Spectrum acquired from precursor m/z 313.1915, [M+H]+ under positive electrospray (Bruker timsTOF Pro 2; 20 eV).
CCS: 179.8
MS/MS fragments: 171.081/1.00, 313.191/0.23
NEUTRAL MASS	312.1838
FORMULA	C19H24N2O2
GROUPS	amide, methoxy, tertiary amine, benzene ring, piperidine
SMILES	CNC(=O)C1CCCN(Cc2ccc3cc(OC)ccc3c2)C1
